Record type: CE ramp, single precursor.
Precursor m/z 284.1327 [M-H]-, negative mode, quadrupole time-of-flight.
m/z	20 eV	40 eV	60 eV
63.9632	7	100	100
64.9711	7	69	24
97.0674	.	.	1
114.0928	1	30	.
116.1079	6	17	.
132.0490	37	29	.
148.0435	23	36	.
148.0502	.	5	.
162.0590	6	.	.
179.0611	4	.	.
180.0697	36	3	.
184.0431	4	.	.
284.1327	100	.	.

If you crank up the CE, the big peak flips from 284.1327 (C14H22NO3S-) to 63.9632 (O2S-).
{"fragments": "180.0697 C6H14NO3S-, 148.0435 C5H10NO2S-, 132.0490 C5H10NOS-, 116.1079 C6H14NO-, 114.0928 C6H12NO-, 64.9711 HO2S-, 63.9632 O2S-", "formula": "C14H23NO3S", "smiles": "Cc1ccccc1CS(=O)(=O)NC(CO)CC(C)C"}
